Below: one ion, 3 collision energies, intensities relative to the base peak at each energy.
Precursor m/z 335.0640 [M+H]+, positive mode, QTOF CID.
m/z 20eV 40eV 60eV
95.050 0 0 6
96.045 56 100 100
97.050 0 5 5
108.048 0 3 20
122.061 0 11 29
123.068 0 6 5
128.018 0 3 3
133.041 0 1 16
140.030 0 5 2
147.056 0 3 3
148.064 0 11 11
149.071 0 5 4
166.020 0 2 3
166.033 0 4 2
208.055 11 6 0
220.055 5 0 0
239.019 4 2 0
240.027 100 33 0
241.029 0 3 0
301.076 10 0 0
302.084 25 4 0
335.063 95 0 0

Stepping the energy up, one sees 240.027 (C9H10N3OS2+) lose its lead to 96.045 (C5H6NO+).
Q: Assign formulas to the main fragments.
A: 240.027 C9H10N3OS2+, 208.055 C9H10N3OS+, 122.061 C7H8NO+, 96.045 C5H6NO+
Q: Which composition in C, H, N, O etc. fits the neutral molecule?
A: C14H14N4O2S2
Q: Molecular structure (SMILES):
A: COc1ccc(Nc2nnc(SCc3ncc(C)o3)s2)cc1
